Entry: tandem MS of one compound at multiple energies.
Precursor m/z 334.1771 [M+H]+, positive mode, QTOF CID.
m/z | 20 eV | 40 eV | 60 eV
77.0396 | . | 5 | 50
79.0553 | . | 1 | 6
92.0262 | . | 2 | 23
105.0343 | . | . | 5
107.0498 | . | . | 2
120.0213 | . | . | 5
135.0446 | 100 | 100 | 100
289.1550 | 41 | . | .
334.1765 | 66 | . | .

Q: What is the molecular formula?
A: C17H23N3O4
Q: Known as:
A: 3-[4-(2-methoxybenzoyl)piperazin-1-yl]oxolane-3-carboxamide
Q: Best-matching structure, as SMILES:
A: COc1ccccc1C(=O)N1CCN(C2(C(N)=O)CCOC2)CC1
